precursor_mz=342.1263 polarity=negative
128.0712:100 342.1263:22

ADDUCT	[M-H]-
FORMULA	C15H19F2N3O4
PRECURSOR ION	C15H18F2N3O4-
FRAGMENTS	128.0712 C6H10NO2-
SMILES	O=C(O)C1CCCN(C(=O)NCc2cccnc2OCC(F)F)C1
INSTRUMENT	Bruker timsTOF Pro 2
COLLISION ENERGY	20 eV
CCS	248.9
